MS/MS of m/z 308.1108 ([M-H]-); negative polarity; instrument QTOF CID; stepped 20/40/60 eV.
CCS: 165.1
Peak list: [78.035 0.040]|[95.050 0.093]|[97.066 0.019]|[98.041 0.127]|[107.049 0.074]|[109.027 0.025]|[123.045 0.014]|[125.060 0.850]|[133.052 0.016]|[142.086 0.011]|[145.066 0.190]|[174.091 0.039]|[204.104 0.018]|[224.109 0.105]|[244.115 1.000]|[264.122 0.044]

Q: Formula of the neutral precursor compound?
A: C13H18F3NO4
Q: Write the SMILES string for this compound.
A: O=C(CC1CCCCO1)N1CCC(C(=O)O)(C(F)(F)F)C1
